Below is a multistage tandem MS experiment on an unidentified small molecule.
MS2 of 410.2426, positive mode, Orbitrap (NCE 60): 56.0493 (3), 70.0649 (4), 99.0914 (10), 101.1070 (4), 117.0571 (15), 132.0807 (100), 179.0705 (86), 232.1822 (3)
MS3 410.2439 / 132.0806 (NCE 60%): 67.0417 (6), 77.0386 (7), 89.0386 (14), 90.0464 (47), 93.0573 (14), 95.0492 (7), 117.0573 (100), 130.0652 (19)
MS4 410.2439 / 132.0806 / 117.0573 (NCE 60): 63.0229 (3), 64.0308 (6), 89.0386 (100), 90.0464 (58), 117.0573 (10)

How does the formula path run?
C24H32N3O3+, minus C15H22N2O3 gives C9H10N+, minus CH3 gives C8H7N+
Which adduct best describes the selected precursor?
[M+H]+
Predicted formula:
C24H31N3O3
What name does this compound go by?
Onalespib
Elucidated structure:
CC(C)c1cc(C(=O)N2Cc3ccc(CN4CCN(C)CC4)cc3C2)c(O)cc1O
